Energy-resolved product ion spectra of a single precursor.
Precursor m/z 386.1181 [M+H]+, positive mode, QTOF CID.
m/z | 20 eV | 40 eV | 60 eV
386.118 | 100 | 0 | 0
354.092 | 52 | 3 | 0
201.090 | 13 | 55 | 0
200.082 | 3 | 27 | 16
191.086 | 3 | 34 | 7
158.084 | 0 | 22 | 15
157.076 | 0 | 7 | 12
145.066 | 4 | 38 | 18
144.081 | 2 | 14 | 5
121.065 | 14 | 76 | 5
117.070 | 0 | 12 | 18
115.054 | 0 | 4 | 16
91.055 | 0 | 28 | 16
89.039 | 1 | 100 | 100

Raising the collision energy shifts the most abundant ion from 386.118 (C19H20N3O4S+) to 89.039 (C7H5+).
Question: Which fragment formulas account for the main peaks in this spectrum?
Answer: 354.092 C18H16N3O3S+, 200.082 C11H10N3O+, 158.084 C10H10N2+, 157.076 C10H9N2+, 121.065 C8H9O+, 117.070 C9H9+, 115.054 C9H7+, 91.055 C7H7+
Question: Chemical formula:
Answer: C19H19N3O4S
Question: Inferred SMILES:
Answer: COCc1cccc(S(=O)(=O)Nc2nnc(-c3ccc4c(c3)CCC4)o2)c1
